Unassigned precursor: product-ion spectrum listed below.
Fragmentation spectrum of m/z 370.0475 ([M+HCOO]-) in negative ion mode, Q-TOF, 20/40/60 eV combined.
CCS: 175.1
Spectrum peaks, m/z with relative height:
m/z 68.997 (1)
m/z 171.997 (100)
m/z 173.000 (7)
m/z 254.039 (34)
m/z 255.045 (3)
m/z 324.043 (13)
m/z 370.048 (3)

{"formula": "C13H12ClF4NO2", "smiles": "O=C(c1ccc(F)c(Cl)c1)N1CCC(O)(C(F)(F)F)CC1"}
